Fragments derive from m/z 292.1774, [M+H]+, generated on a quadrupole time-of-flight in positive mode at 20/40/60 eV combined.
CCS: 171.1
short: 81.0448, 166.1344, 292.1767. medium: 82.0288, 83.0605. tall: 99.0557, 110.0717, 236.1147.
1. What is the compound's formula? C14H21N5O2
2. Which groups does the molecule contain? amide, aniline nitrogen, pyrazole
3. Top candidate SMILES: Cc1cc(NC(=O)C(C)Nc2cnn(C(C)(C)C)c2)on1
4. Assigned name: 2-[(1-tert-butyl-1H-pyrazol-4-yl)amino]-N-(3-methyl-1,2-oxazol-5-yl)propanamide
